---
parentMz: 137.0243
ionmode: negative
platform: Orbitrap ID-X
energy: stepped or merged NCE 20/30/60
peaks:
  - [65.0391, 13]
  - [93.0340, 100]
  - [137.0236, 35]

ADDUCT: [M-H]-
NEUTRAL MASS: 138.0317
FORMULA: C7H6O3
NEUTRAL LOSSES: CO2 (carbon dioxide) to 93.0340
RDBE: 5
GROUPS: carboxylic acid; phenol; benzene ring
NAME: salicylic acid
SMILES: O=C(O)c1ccccc1O
